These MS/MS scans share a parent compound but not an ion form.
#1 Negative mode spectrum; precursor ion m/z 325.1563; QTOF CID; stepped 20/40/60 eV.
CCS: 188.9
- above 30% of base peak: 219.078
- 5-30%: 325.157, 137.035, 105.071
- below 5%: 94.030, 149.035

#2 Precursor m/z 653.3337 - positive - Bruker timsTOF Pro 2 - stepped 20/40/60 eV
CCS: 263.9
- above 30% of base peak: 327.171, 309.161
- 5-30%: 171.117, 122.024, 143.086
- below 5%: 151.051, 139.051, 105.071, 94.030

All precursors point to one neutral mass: 326.1636 from 325.1563 as [M-H]-; 326.1632 from 653.3337 as [2M+H]+.
FORMULA: C19H22N2O3
FRAGMENTS: from the [M-H]- precursor, 219.078 C11H11N2O3-; 137.035 C6H5N2O2-; 105.071 C8H9-; 94.030 C5H4NO-
SMILES: c1(C(=O)N2CCC(O)(Cc3cccc(C)c3)CC2)cc[nH]c(=O)c1
